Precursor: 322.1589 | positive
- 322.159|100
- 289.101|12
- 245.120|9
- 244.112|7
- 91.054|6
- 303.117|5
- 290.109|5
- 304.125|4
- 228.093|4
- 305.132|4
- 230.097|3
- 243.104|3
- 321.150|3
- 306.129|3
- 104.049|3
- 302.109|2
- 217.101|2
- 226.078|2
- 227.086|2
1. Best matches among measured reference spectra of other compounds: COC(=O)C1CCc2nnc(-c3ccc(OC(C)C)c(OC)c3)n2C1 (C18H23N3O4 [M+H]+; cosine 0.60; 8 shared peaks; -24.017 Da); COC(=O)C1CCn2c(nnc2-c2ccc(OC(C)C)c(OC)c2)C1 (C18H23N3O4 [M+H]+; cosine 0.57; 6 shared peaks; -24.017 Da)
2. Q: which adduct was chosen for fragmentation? [M+H]+
3. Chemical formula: C24H19N
4. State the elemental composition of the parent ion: C24H20N+
5. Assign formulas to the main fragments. 305.132 C24H17+; 304.125 C24H16+; 245.120 C18H15N+; 244.112 C18H14N+; 228.093 C18H12+
6. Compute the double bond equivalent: 16
7. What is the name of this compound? 2,4,6-Triphenylaniline
8. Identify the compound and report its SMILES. Nc1c(-c2ccccc2)cc(-c2ccccc2)cc1-c1ccccc1
9. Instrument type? Orbitrap ID-X
10. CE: stepped or merged NCE 20/60
